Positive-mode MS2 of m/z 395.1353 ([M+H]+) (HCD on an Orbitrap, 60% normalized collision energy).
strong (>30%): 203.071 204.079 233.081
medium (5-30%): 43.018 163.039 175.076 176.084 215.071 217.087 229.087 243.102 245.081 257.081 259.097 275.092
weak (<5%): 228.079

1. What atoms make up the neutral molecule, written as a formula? C19H22O9
2. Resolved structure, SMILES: CC(=O)Cc1cc(=O)c2c(C)cc(O)c(C3OC(CO)C(O)C(O)C3O)c2o1
3. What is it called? Aloeresin B
4. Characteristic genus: Aloe
